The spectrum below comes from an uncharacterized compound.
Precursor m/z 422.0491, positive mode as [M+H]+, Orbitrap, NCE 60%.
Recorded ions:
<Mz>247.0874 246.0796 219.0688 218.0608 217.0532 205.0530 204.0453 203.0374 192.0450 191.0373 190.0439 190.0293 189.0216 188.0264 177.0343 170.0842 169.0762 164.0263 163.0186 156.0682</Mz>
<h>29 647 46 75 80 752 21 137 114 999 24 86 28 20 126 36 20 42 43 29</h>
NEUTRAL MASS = 421.0419
PRECURSOR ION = C19H18Cl2N3O2S+
FORMULA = C19H17Cl2N3O2S
RDBE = 12
SMILES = c1cc(Cl)cc2nccc(N3CCN(S(=O)(=O)c4ccc(Cl)cc4)CC3)c12
